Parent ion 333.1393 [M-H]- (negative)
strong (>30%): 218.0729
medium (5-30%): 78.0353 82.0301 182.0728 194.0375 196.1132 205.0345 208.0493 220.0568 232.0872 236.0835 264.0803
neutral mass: 334.1448
candidate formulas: C16H22N4O2S (+0.7 ppm), C13H20F2N4O4 (+3.9 ppm), C18H23ClN2O2 (+5.3 ppm), C15H24ClF5 (-6.3 ppm), C10H22ClF3N6O (-9.0 ppm); 52 CHNOPSFCl formulas within 10 ppm
formula: C18H23ClN2O2
rdbe: 8
smiles: CCc1ccc(Cl)c(CC)c1NC(=O)C1CC(=O)N(C2CC2)C1
name: N-(3-chloro-2,6-diethylphenyl)-1-cyclopropyl-5-oxopyrrolidine-3-carboxamide
instrument: Bruker timsTOF Pro 2
collision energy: 60 eV
ccs: 192.2
